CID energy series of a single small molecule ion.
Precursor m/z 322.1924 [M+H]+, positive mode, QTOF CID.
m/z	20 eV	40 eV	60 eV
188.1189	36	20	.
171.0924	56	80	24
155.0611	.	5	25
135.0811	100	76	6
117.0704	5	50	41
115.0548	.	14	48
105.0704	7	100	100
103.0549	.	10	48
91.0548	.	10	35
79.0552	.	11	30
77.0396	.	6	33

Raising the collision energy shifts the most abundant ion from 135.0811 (C9H11O+) to 105.0704 (C8H9+).
Q: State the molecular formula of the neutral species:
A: C20H23N3O
Q: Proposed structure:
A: CC(NCc1cccc(-c2cnn(C)c2)c1)c1cccc(CO)c1
Q: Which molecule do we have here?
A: {3-[1-({[3-(1-methyl-1H-pyrazol-4-yl)phenyl]methyl}amino)ethyl]phenyl}methanol
